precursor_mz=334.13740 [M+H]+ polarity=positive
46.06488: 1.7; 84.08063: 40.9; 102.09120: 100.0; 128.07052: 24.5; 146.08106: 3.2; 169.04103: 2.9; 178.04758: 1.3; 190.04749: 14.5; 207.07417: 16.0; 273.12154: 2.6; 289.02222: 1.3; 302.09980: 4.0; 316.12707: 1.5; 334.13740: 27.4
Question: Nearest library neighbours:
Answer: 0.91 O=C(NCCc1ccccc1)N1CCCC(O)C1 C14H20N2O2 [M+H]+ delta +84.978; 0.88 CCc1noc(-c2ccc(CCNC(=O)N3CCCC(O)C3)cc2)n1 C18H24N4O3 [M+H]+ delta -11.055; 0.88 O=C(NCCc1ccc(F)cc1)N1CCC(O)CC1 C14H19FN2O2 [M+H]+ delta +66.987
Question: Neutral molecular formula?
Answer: C14H18F3N3O3
Question: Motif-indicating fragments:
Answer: 84.08063 = tetrahydropyridinium (piperidine type)
Question: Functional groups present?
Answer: alcohol; urea; pyridine; piperidine; trifluoromethyl
Question: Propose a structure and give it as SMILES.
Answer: O=C(NCc1cccnc1OCC(F)(F)F)N1CCCC(O)C1
Question: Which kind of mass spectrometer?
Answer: Orbitrap ID-X
Question: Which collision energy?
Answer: NCE 20%
